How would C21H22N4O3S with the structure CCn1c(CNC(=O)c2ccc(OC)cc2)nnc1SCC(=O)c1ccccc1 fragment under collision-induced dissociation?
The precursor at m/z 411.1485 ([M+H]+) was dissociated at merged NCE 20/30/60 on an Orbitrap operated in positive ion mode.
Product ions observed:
# m/e,INTENSITY %,label
91.0540,4,C7H7+
95.0490,5,C6H7O+
105.0333,3,C7H5O+
105.0445,2,
125.0596,4,
135.0439,100,C8H7O2+
260.0852,7,C13H14N3OS+
411.1481,59,C21H23N4O3S+
